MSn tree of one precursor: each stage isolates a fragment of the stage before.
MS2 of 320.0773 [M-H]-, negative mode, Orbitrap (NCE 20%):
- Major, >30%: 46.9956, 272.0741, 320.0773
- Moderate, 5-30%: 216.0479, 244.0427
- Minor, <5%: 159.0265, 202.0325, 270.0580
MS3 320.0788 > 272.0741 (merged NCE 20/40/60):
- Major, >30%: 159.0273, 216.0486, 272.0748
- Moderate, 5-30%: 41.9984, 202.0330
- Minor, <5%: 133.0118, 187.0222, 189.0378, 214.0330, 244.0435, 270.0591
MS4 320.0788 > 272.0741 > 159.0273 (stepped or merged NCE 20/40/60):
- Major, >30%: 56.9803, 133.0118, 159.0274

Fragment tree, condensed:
C16H18NO2S2- -(CH4S)-> C15H14NO2S- -(C5H7NO2)-> C10H7S-
Question: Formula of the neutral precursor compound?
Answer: C16H19NO2S2
Question: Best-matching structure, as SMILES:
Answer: CSCCC(O)CNC(=O)c1ccc(-c2ccsc2)cc1
